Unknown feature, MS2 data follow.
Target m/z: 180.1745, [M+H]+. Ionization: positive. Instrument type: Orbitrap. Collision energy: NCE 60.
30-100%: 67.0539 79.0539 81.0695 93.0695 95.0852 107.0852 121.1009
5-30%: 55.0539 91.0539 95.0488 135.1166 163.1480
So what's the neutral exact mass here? 179.1674. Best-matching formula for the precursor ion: C12H22N+. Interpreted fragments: 93.0695 C7H9+; 81.0695 C6H9+; 79.0539 C6H7+. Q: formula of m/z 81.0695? C6H9+. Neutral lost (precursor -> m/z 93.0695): C5H13N. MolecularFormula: C12H21N. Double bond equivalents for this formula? 3. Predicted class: Organonitrogen compounds / Amines. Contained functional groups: primary amine. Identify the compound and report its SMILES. CC(N)C12CC3CC(CC(C3)C1)C2. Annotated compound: rimantadine.
